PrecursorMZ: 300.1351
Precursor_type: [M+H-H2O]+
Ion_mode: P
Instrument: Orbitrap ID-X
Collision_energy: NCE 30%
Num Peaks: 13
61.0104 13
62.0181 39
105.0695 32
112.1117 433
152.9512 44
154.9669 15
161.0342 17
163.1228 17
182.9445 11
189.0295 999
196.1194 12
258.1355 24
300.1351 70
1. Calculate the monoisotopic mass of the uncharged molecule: 317.1376
2. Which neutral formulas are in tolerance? C10H25Cl2N5O2 (-0.4 ppm), C17H15N7 (-1.6 ppm), C12H26F2NO2PS (-1.9 ppm), C16H19N3O4 (+2.6 ppm), C10H21F2N3O6 (-4.6 ppm); 19 CHNOPSFCl formulas within 5 ppm
3. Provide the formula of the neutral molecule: C16H19N3O4
4. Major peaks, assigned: 189.0295 C9H5N2O3+, 112.1117 C7H14N+
5. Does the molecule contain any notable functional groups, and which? amide, alcohol, benzene ring, pyrrolidine
6. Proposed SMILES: CC(C)(O)C1CCCN1C(=O)c1ccc2[nH]c(=O)c(=O)[nH]c2c1
